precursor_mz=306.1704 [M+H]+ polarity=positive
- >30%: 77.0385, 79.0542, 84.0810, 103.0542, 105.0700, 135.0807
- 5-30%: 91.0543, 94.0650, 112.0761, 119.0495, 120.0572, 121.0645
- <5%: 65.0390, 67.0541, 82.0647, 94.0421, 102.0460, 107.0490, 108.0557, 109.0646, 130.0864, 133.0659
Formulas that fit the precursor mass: C17H23NO4 (+1.4 ppm), C14H24FNO5 (-2.4 ppm), C10H20F5N5 (-2.5 ppm), C10H20FN7O3 (+6.4 ppm); 18 CHNOPSFCl formulas within 10 ppm. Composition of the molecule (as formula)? C17H23NO4. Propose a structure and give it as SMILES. C1CN(C(=O)CC(C)c2cccc(OC)c2)CCC1C(=O)O. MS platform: Bruker timsTOF Pro 2. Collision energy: 60 eV. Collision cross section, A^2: 173.8.
